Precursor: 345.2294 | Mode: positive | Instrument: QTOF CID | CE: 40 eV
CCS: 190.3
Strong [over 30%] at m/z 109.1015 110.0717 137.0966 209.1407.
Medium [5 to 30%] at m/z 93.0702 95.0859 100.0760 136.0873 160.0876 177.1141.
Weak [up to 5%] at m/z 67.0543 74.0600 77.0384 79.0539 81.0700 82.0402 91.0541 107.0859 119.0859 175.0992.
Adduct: [M+H]+
Candidate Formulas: C19H28N4O2 (+2.6 ppm), C9H29FN10OS (-2.7 ppm), C19H36OS2 (+4.0 ppm), C14H26F2N8 (-7.9 ppm); 22 CHNOPSFCl formulas within 10 ppm
Formula: C19H28N4O2
Precursor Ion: C19H29N4O2+
Rdbe: 8
Smiles: COC1CC(c2nc(C3CC3)n[nH]2)N(C(=O)C=C2CCC(C)CC2)C1
